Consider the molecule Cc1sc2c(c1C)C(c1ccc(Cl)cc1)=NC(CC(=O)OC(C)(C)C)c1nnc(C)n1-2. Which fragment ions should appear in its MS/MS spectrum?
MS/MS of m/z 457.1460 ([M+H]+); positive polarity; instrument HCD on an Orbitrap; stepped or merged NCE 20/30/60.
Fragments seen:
274.046 100 C15H13ClNS+
401.085 74 C19H18ClN4O2S+
383.074 42 C19H16ClN4OS+
341.063 30
218.075 22 C11H12N3S+
84.056 21 C3H6N3+
342.070 20
238.056 17
457.148 16 C23H26ClN4O2S+
137.015 13
289.057 12
299.041 9
